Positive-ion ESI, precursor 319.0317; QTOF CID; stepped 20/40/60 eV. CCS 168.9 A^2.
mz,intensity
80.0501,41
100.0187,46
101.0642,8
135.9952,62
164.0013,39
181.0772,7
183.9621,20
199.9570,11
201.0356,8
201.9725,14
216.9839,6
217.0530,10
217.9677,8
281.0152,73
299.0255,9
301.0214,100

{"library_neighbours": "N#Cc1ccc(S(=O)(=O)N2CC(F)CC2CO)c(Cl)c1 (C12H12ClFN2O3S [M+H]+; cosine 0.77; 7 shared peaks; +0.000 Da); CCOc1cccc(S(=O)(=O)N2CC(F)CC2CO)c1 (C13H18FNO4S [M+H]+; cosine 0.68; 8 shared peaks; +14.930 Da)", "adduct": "[M+H]+", "formula": "C12H12ClFN2O3S", "fragments": "301.0214 C12H11ClFN2O2S+, 299.0255 C12H12ClN2O3S+, 201.9725 C7H5ClNO2S+, 199.9570 C7H3ClNO2S+, 183.9621 C7H3ClNOS+, 135.9952 C7H3ClN+, 101.0642 C5H8FN+, 100.0187 C7H2N+", "neutral_losses": "H2O (water) to 301.0214, FH (hydrogen fluoride) to 299.0255", "smiles": "O=S(=O)(c1cccc(Cl)c1C#N)N1CC(F)CC1CO", "name": "2-chloro-6-{[(2S,4S)-4-fluoro-2-(hydroxymethyl)pyrrolidin-1-yl]sulfonyl}benzonitrile"}
